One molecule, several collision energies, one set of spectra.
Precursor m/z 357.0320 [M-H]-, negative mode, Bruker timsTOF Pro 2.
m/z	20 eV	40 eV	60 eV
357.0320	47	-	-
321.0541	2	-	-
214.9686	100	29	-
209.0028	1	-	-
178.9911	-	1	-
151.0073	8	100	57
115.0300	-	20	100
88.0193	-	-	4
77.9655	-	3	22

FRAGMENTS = 214.9686 C7H4ClN2O2S-; 77.9655 NO2S-
FORMULA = C14H15ClN2O5S
SMILES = c1(S(=O)(=O)NCC2(C(=O)O)CCOCC2)ccc(C#N)cc1Cl
